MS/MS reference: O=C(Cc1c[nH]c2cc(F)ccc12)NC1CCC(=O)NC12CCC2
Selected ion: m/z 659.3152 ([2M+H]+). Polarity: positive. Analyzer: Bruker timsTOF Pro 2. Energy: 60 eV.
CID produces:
mz_array: [82.0653,84.0818,94.0647,95.0857,96.0810,110.0965,121.0652,137.1081,138.0917,155.1186,176.0509,246.1475,312.1505]
intensity_array: [3,3,3,4,5,4,3,3,100,82,27,4,22]
